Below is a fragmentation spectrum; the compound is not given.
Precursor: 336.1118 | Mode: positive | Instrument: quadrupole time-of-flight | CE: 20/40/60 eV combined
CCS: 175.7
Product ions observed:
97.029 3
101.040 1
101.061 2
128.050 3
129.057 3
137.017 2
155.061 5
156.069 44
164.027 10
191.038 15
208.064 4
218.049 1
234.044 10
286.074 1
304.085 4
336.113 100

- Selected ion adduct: [M+H]+
- State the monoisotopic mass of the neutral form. 335.1037
- Precursor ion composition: C16H19ClN3O3+
- Write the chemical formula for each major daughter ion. 304.085 C15H15ClN3O2+, 234.044 C11H9ClN3O+, 208.064 C10H11ClN3+, 191.038 C10H8ClN2+, 164.027 C9H7ClN+, 128.050 C9H6N+, 97.029 C5H5O2+
- Can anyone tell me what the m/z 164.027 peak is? C9H7ClN+
- What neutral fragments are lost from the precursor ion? CH4O (methanol) to 304.085
- Which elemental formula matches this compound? C16H18ClN3O3
- Number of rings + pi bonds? 9
- Functional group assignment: amide; methoxy; benzene ring; imidazole; aryl chloride
- Can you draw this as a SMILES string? c1cc(Cl)c(CNC(=O)C2(OC)CCOC2)c(-n2ccnc2)c1
